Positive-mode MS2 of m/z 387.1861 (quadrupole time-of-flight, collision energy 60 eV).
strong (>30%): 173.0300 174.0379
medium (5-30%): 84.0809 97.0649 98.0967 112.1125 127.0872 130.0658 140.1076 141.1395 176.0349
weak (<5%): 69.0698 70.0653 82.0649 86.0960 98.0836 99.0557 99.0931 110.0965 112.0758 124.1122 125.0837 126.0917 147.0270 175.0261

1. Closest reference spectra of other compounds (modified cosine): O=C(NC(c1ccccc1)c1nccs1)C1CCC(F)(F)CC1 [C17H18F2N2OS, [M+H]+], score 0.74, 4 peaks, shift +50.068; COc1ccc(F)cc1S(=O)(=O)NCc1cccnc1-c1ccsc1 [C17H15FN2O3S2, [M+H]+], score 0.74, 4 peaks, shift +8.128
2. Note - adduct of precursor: [M+H]+
3. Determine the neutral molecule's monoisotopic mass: 386.1776
4. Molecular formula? C20H26N4O2S
5. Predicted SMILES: CCCC1(C)C(=O)NCCN1CC(=O)NC(c1ccccc1)c1nccs1
